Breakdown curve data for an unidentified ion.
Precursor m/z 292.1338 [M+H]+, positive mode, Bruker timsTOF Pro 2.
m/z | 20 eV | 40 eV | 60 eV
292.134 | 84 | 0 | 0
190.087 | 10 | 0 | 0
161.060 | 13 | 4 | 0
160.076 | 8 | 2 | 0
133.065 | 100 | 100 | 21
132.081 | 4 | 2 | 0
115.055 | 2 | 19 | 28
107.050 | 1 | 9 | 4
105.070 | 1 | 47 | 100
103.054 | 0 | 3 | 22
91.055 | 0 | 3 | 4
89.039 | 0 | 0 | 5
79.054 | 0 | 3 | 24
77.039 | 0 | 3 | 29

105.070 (C8H9+) becomes the base peak at high energy, while 133.065 (C9H9O+) holds that role at low energy.
Question: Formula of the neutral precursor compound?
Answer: C19H17NO2
Question: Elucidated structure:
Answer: O=C(NCC#Cc1ccccc1)C1COc2ccccc2C1
